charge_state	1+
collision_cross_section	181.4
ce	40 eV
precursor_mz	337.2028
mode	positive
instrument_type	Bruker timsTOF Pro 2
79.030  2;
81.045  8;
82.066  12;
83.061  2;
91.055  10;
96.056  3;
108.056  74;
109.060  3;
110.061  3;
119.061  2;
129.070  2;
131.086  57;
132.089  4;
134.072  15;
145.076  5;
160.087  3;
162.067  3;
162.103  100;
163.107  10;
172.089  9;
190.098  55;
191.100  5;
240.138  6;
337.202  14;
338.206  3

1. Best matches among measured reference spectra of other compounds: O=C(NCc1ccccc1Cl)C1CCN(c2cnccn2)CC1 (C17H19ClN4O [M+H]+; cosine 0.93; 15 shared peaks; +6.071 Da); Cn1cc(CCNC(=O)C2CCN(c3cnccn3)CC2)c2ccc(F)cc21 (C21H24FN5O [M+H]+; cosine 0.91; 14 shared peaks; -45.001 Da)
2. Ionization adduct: [M+H]+
3. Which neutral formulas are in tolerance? C20H24N4O (+1.5 ppm), C17H28N4OS (-8.5 ppm), C17H34ClO2P (-8.8 ppm), C18H34Cl2O (-9.4 ppm); 26 CHNOPSFCl formulas within 10 ppm
4. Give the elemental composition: C20H24N4O
5. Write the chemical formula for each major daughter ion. 162.103 C9H12N3+; 131.086 C10H11+; 108.056 C5H6N3+
6. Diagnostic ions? 91.055 = benzyl/tropylium
7. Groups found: amide, benzene ring, piperidine
8. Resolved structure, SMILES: O=C(NC1CCc2ccccc2C1)C1CCN(c2cnccn2)CC1
